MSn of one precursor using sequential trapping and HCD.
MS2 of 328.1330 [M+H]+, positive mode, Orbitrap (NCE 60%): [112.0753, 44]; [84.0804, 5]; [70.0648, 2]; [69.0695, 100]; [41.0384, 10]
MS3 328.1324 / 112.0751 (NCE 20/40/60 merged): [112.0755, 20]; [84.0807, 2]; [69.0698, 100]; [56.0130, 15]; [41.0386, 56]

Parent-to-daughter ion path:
C14H22N3O4S+, minus C8H12N2O3S gives C6H10NO+
formula	C14H21N3O4S
smiles	CN(C)S(=O)(=O)Nc1cccc(OC(=O)N2CCCCC2)c1
